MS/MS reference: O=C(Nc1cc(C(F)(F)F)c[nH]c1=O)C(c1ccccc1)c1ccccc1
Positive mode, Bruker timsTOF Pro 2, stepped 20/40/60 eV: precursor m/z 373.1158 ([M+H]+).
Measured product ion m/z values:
strong (>30%): 167.086 179.043 [C6H6F3N2O+]
medium (5-30%): 141.027 152.063 165.071
weak (<5%): 151.054 161.033 [C6H4F3N2+]
